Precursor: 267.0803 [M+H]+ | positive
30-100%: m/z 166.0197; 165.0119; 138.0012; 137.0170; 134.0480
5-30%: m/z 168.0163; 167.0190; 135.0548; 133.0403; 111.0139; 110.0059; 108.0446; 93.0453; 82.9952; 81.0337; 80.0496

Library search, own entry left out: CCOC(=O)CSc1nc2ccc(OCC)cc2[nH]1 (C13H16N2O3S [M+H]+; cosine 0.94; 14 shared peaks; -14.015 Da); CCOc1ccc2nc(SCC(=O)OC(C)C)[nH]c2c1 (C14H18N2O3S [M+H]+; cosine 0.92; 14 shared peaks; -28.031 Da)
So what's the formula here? C12H14N2O3S
Assigned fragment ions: 166.0197 C7H6N2OS+; 165.0119 C7H5N2OS+; 137.0170 C6H5N2S+
Chemical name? methyl 2-[(5-ethoxy-1H-1,3-benzodiazol-2-yl)sulfanyl]acetate
SMILES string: CCOc1ccc2[nH]c(SCC(=O)OC)nc2c1
MS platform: Bruker timsTOF Pro 2
Which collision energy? 60 eV
Collision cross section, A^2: 159.6
